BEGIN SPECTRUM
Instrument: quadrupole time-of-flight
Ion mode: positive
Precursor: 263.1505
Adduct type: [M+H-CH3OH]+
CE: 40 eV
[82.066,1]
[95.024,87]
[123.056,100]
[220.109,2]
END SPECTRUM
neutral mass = 294.1692
candidate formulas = C14H22N4O3 (+0.8 ppm), C12H24F2N4S (+1.6 ppm), C14H25ClF2N2 (+6.8 ppm), C10H18N10O (+10.0 ppm); 14 CHNOPSFCl formulas within 10 ppm
formula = C14H22N4O3
smiles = CCn1cc(C(=O)N2CCCC2(COC)C(=O)NC)cn1
name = 1-(1-ethyl-1H-pyrazole-4-carbonyl)-2-(methoxymethyl)-N-methylpyrrolidine-2-carboxamide
